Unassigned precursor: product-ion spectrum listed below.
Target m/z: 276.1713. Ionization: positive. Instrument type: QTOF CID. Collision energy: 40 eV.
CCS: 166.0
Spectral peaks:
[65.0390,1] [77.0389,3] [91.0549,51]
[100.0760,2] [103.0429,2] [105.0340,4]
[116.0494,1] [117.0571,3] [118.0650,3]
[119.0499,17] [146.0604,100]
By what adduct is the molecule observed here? [M+H]+. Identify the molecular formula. C15H21N3O2. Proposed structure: COc1ccc(CNCC2CN(C)CCO2)cc1C#N.
